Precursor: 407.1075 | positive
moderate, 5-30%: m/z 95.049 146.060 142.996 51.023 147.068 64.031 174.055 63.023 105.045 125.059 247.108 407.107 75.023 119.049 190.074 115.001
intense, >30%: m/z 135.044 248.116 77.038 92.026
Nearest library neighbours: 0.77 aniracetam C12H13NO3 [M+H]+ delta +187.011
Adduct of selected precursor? [M+H]+
Monoisotopic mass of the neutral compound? 406.0999
Candidate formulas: C24H20Cl2N2 (-0.3 ppm), C19H19FN2O5S (+0.9 ppm), C11H23N2O12P (+3.4 ppm), C25H15ClN4 (+4.2 ppm); 103 CHNOPSFCl formulas within 5 ppm
Chemical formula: C19H19FN2O5S
Precursor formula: C19H20FN2O5S+
Fragment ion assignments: 248.116 C13H16N2O3+; 146.060 C9H8NO+; 95.049 C6H7O+; 92.026 C6H4O+; 77.038 C6H5+
What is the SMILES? COCCNc1oc(-c2ccc(OC)cc2)nc1S(=O)(=O)c1ccc(F)cc1
Instrument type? Orbitrap ID-X, MSn scans merged into one pseudo-MS2
CE: NCE 20/30/40/60 merged
